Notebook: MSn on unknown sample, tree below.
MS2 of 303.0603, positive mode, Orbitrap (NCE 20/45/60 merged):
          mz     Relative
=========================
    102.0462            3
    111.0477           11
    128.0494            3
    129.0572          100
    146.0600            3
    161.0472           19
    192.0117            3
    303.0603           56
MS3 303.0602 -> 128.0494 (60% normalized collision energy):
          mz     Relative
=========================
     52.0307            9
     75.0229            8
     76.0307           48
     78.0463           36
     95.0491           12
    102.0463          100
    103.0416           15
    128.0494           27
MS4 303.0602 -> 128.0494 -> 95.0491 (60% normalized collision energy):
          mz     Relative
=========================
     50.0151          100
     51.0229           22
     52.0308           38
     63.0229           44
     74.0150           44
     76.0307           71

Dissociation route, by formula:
C15H12FN2O2S+ -(C6H6FNO2S)-> C9H6N+
Adduct: [M+H]+
Formula: C15H11FN2O2S
Smiles: c1(NS(=O)(=O)c2ccc3ncccc3c2)cccc(F)c1
